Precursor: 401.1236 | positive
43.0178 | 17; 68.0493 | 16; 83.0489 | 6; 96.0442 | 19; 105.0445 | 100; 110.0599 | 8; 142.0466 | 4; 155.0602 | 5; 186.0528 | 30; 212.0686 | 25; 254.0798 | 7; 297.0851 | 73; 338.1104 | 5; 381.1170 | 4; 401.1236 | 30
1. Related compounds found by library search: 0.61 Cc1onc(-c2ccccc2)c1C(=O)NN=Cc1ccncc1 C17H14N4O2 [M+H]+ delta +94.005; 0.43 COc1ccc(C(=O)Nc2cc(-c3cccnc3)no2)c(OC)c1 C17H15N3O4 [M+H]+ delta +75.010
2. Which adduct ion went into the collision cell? [M+H]+
3. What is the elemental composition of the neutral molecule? C20H15F3N4O2
4. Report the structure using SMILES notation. CC(=O)C1=C(C)N(c2cccc(C(F)(F)F)c2)C(=O)NC1c1ccc(C#N)nc1
5. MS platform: Orbitrap ID-X
6. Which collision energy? merged NCE 20/30/60
